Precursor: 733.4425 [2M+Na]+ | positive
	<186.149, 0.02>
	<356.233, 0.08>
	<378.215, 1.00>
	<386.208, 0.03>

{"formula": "C21H29N3O2", "smiles": "O=C(CN1CCN(C(=O)c2ccc3c(c2)CCCC3)CC1)N1CCCC1", "name": "1-(pyrrolidin-1-yl)-2-[4-(5,6,7,8-tetrahydronaphthalene-2-carbonyl)piperazin-1-yl]ethan-1-one", "instrument": "Bruker timsTOF Pro 2", "collision_energy": "stepped 20/40/60 eV", "ccs": "277.8"}
